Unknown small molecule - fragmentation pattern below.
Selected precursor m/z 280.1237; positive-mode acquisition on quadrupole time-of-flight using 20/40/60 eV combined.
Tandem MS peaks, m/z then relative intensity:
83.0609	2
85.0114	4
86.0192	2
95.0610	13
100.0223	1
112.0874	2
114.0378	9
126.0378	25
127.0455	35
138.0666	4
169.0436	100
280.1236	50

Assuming [M+H]+, subtracting the adduct gives 280.1237 - 1.0073 = 279.1164 Da for the neutral.
For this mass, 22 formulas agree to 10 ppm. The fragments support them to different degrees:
C9H18FN5O2S -0.4 ppm, 100%
C10H22N3O2PS -2.2 ppm, 100%
C12H17N5OS +3.7 ppm, 100%
Rather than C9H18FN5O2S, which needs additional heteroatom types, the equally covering C12H17N5OS is selected (+3.7 ppm, RDBE 7).
Fragment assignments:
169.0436 C7H9N2OS+, loss of C5H9N3
127.0455 C6H9NS+, loss of C6H9N4O
126.0378 C6H8NS+, loss of C6H10N4O
114.0378 C5H8NS+, loss of C7H10N4O
95.0610 C5H7N2+, loss of C7H11N3OS
So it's Cc1nc(C)c(CNC(=O)NCc2cnn(C)c2)s1, which fits C12H17N5OS.
